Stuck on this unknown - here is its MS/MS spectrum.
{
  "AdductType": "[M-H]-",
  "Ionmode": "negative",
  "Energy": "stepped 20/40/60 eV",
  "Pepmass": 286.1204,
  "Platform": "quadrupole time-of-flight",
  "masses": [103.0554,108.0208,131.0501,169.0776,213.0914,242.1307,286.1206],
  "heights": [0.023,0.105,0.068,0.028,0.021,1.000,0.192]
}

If [M-H]- is correct, the neutral compound is 286.1204 + 1.0073 = 287.1277 Da.
The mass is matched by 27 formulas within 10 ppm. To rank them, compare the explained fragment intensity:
C15H17N3O3 +2.4 ppm, 100%
C13H22NO4P -3.4 ppm, 100%
C9H18N7O2P +6.0 ppm, 100%
C8H14FN9O2 +7.8 ppm, 100%
Candidate C15H17N3O3 preferred (+2.4 ppm, RDBE 9); candidates such as C13H22NO4P achieve the same coverage only with more heteroatom kinds.
Diagnostic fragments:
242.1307 C14H16N3O-, loss of carbon dioxide (CO2)
131.0501 C9H7O-, loss of C6H9N3O2
108.0208 C4H2N3O-, loss of C11H14O2
Compound: CCn1cc(NC(=O)CCc2ccccc2C(=O)O)cn1; Formula: C15H17N3O3
